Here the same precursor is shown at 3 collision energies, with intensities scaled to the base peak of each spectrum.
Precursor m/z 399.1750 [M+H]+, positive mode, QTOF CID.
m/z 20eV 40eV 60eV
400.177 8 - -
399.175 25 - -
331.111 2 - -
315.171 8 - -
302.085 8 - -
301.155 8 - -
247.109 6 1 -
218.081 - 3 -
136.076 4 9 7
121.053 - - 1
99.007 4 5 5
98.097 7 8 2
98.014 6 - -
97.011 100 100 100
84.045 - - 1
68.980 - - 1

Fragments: 97.011 C5H5S+
Formula: C22H26N2O3S
Name: 1-cyclopentyl-N-(4-methoxyphenyl)-5-oxo-N-[(thiophen-2-yl)methyl]pyrrolidine-3-carboxamide
Smiles: COc1ccc(N(Cc2cccs2)C(=O)C2CC(=O)N(C3CCCC3)C2)cc1
